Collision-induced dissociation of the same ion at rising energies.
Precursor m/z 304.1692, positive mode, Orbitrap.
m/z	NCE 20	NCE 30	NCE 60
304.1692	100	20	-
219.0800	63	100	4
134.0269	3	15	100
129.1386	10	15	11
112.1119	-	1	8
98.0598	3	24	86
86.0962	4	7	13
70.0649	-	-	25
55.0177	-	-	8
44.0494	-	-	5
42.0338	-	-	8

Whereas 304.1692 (C13H26N3O3S+) is the most intense fragment under gentle conditions, 134.0269 (C4H8NO2S+) prevails under harsh ones.
What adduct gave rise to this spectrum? [M+H]+
Molecular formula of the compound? C13H25N3O3S
Proposed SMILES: CN1CCN(C(=O)CCN2CCCS2(=O)=O)C(C)(C)C1
